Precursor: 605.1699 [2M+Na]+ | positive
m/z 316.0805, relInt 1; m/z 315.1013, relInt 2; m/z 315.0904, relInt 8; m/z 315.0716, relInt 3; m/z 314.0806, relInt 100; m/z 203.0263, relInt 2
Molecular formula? C15H14FNO4. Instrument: Bruker timsTOF Pro 2. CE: 20 eV. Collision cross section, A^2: 222.1.
